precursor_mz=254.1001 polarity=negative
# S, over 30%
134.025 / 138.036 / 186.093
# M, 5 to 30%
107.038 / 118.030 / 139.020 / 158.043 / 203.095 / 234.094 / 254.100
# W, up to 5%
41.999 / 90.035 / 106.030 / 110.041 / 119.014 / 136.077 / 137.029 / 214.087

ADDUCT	[M-H]-
NEUTRAL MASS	255.1071
FORMULA	C13H15F2NO2
FRAGMENTS	234.094 C13H13FNO2-, 203.095 C12H13NO2-, 186.093 C12H12NO-, 158.043 C7H6F2NO-, 138.036 C7H5FNO-, 134.025 C7H4NO2-, 118.030 C7H4NO-, 107.038 C6H5NO-
DIAGNOSTIC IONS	41.999 = cyanate
SMILES	O=C(Nc1ccc(OC(F)F)cc1)C1CCCC1
INSTRUMENT	Orbitrap ID-X
COLLISION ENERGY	NCE 45
